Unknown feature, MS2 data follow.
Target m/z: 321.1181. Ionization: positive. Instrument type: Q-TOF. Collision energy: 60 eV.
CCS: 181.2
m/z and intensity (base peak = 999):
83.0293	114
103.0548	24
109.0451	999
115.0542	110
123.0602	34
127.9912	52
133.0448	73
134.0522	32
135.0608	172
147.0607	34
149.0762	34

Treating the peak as [M+H]+ leaves a neutral of 321.1181 - 1.0073 = 320.1108 Da.
Formula: C15H17FN4OS, +0.4 ppm, RDBE 9 (one of 59 candidates at 10 ppm).
Product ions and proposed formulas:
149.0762 C10H10F+, loss of C5H8N4OS
147.0607 C10H8F+, loss of C5H10N4OS
135.0608 C9H8F+, loss of C6H10N4OS
134.0522 C9H7F+, loss of C6H11N4OS
133.0448 C9H6F+, loss of C6H12N4OS
127.9912 C3H2N3OS+, loss of C12H16FN
123.0602 C8H8F+, loss of C7H10N4OS
115.0542 C9H7+, loss of C6H11FN4OS
109.0451 C7H6F+, loss of C8H12N4OS; fluorobenzyl
Cleavage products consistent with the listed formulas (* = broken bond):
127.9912 *C(=O)Nc1nncs1
123.0602 *C(*)Cc1cccc(F)c1
109.0451 *Cc1cccc(F)c1
Our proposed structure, O=C(Nc1nncs1)N1CCC(Cc2cccc(F)c2)CC1, matches the formula C15H17FN4OS.
